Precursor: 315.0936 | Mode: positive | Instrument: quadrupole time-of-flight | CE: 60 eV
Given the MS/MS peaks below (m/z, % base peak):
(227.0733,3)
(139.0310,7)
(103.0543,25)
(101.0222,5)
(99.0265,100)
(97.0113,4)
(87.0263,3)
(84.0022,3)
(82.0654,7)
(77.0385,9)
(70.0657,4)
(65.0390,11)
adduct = [M+H]+
formula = C14H19ClN2O2S
name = 1-[2-(2-chlorophenyl)ethyl]-3-[(3-hydroxythiolan-3-yl)methyl]urea
smiles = O=C(NCCc1ccccc1Cl)NCC1(O)CCSC1
